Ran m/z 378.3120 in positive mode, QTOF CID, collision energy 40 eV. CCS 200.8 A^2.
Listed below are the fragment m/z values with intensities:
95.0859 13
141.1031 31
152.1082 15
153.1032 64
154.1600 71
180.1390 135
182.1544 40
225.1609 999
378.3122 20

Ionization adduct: [M+H]+. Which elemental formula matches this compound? C22H39N3O2. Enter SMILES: O=C(NCC1CCN(C2CCOCC2)CC1)N1CCC2(CCCCC2)CC1.
